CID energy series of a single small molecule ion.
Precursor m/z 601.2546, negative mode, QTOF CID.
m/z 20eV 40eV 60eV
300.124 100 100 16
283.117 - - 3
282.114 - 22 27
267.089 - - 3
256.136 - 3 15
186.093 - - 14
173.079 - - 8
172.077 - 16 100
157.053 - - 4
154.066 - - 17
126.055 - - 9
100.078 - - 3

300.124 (C17H18NO4-) is most intense at low collision energy but is overtaken by 172.077 (C11H10NO-) at high collision energy.
ADDUCT	[2M-H]-
FORMULA	C17H19NO4
SMILES	CC(C)(CC(=O)NC(c1ccccc1)c1ccco1)C(=O)O
